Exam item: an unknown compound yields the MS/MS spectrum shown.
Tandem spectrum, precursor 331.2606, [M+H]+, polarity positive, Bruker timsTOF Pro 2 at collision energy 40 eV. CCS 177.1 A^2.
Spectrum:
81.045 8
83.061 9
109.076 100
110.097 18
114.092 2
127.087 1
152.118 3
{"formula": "C18H30N6", "smiles": "CCn1cc(CN(C)CC2CCCN(C)C2c2cncn2C)cn1"}
